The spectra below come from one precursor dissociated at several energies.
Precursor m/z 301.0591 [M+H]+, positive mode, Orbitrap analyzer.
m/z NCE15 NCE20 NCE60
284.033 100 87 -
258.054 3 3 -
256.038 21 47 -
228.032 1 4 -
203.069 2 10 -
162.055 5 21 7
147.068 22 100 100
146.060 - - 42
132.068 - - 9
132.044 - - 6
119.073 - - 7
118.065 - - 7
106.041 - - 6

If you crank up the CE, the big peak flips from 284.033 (C10H10N3O5S+) to 147.068 (C9H9NO+).
Q: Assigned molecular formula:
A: C10H12N4O5S
Q: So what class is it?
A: Organoheterocyclic compounds > Indoles and derivatives
Q: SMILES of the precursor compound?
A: CN1c2cc(O)c(N=NC(N)=O)cc2CC1S(=O)(=O)O
Q: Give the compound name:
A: Carbazochrome sulfonic acid
